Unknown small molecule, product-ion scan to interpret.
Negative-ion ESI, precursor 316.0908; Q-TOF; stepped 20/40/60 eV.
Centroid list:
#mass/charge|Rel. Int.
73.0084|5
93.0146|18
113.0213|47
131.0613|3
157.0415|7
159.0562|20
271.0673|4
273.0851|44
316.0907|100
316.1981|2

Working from [M-H]-: M = 316.0908 + 1.0073 = 317.0981 Da.
55 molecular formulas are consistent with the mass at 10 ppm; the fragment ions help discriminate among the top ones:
C7H15F3N7O2P +1.2 ppm, 97%
C16H13F2N3O2 +1.6 ppm, 100%
C13H14F3N3O3 -2.0 ppm, 100%
C12H20N3O3PS +5.6 ppm, 100%
C9H10F3N9O +6.4 ppm, 100%
Although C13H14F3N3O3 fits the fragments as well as C16H13F2N3O2 does, the formula is C16H13F2N3O2 (+1.6 ppm, RDBE 11).
Diagnostic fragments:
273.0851 C15H11F2N2O-, loss of isocyanic acid (CHNO)
159.0562 C9H7N2O-, loss of C7H5F2NO
113.0213 C6H3F2-, loss of C10H9N3O2
93.0146 C6H2F-, loss of C10H10FN3O2
73.0084 C6H-, loss of C10H11F2N3O2
Q: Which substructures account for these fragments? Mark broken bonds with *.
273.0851 *N1CCc2cc(NC(=O)c3ccc(F)c(F)c3)ccc21
159.0562 *c1ccc2c(c1)CCN2C(N)=O
113.0213 *c1ccc(F)c(F)c1
These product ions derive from NC(=O)N1CCc2cc(NC(=O)c3ccc(F)c(F)c3)ccc21, molecular formula C16H13F2N3O2.
